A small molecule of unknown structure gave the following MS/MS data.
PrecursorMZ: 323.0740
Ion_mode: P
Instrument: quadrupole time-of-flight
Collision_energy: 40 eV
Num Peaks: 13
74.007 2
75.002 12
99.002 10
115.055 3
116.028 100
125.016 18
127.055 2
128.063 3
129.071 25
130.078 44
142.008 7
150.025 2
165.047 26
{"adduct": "[M+H]+", "formula": "C14H15ClN4OS", "name": "1-[(4-chlorophenyl)(cyclopropyl)methyl]-3-(5-methyl-1,3,4-thiadiazol-2-yl)urea", "smiles": "Cc1nnc(NC(=O)NC(c2ccc(Cl)cc2)C2CC2)s1"}
